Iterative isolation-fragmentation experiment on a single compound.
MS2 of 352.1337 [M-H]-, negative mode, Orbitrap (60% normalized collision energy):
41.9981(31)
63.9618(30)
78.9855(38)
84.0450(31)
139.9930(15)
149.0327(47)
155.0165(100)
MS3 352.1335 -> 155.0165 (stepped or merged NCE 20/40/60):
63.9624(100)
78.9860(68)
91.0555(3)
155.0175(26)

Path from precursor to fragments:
C16H22N3O4S- -(C9H15N3O2)-> C7H7O2S-
Which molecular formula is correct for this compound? C16H23N3O4S. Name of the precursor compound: 1-[(4-methanesulfonylphenyl)methyl]-3-[1-(2-oxopyrrolidin-1-yl)propan-2-yl]urea. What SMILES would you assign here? CC(CN1CCCC1=O)NC(=O)NCc1ccc(S(C)(=O)=O)cc1.
